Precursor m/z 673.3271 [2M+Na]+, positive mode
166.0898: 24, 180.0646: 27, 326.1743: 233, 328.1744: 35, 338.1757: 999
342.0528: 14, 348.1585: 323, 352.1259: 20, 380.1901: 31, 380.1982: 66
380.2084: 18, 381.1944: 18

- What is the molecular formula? C20H23NO3
- Please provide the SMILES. Cc1ccccc1CC(C)(C)NC(=O)c1cccc(CC(=O)O)c1
- Instrument: Bruker timsTOF Pro 2
- Which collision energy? 40 eV
- CCS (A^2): 256.6
